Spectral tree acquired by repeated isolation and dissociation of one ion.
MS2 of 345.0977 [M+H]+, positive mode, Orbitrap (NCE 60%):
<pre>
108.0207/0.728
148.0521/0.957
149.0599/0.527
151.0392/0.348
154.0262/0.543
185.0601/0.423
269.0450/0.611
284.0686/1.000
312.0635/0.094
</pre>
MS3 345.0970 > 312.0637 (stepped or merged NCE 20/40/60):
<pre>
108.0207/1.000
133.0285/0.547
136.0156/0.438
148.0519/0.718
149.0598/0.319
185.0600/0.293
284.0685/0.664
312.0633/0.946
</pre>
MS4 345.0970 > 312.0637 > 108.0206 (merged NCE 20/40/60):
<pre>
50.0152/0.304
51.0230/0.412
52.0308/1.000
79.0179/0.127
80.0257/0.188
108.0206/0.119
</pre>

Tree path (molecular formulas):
C18H17O7+ -(CH5O)-> C17H12O6+ -(C11H8O4)-> C6H4O2+
State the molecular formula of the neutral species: C18H16O7
Assign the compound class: Flavonoids / O-methylated flavonoids
NP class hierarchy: Shikimates and Phenylpropanoids / Flavonoids
In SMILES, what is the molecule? COc1ccc(-c2cc(=O)c3c(O)c(OC)c(OC)cc3o2)cc1O
Substance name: Eupatorin
Which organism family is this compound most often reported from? Asteraceae
